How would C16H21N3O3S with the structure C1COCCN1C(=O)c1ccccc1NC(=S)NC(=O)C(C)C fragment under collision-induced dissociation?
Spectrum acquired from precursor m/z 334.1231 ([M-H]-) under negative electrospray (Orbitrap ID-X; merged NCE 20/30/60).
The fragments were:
intense (above 30% of base peak): 86.0606 [C4H8NO-]
moderate (5-30%): 41.9980 [CNO-] 230.0930 334.1224 [C16H20N3O3S-]
faint (below 5%): 57.9752 [CNS-] 117.0452 [C7H5N2-] 275.1399
